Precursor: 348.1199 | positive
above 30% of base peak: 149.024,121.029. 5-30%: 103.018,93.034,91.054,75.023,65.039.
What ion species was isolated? [M+H]+. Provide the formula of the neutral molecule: C16H17N3O6. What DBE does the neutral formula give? 10. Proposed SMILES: COCc1nc(C2COCCN2C(=O)c2cccc(C(=O)O)c2)no1. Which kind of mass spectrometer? Bruker timsTOF Pro 2. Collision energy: 60 eV. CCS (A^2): 180.7.
